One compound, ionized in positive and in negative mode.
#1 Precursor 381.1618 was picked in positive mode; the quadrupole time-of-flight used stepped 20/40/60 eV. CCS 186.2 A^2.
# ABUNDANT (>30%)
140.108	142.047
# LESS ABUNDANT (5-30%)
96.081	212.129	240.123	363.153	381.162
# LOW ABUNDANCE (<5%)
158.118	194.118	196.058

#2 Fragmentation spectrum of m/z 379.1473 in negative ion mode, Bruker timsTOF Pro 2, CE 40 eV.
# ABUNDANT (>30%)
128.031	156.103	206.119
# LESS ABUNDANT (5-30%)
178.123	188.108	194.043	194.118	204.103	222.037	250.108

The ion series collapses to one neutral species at 380.1545 from 381.1618 as [M+H]+, 380.1546 from 379.1473 as [M-H]-.
formula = C19H22F2N2O4
fragments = from the [M+H]+ precursor, 363.153 C19H21F2N2O3+; 240.123 C12H18NO4+; 142.047 C7H6F2N+; 140.108 C8H14NO+; 96.081 C6H10N+
smiles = OC(=O)CCC1CCCN(C(=O)C2CC(=O)N(c3cc(F)cc(F)c3)C2)C1
